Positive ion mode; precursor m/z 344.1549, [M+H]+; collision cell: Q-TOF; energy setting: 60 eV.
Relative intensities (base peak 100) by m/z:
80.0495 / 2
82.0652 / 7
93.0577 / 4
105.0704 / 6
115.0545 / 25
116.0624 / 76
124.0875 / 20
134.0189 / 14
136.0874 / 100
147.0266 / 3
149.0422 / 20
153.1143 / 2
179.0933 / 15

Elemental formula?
C17H21N5OS
Suggested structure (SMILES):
O=C(NCc1nnc2n1CCCC2)NC1CCSc2ccccc21
